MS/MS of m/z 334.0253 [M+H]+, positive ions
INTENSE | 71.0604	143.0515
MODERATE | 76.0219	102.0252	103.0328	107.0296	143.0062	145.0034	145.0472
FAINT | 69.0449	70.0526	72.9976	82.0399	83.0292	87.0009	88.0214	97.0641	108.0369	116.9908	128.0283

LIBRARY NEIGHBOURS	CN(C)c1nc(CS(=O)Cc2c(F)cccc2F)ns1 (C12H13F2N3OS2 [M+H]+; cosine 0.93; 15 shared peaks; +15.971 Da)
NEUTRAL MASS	333.0173
CANDIDATE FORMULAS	C12H13ClFN3OS2 (+2.3 ppm), C7H7F4N5O4S (+7.6 ppm), C10H12F4NO3PS (-9.4 ppm), C11H10F2N3O3PS (+9.5 ppm); 93 CHNOPSFCl formulas within 10 ppm
FORMULA	C12H13ClFN3OS2
FRAGMENTS	143.0062 C7H5ClF+; 108.0369 C7H5F+; 107.0296 C7H4F+
SMILES	Fc1cccc(Cl)c1CS(=O)Cc1nsc(N(C)C)n1
INSTRUMENT	Bruker timsTOF Pro 2
COLLISION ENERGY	60 eV
CCS	163.1
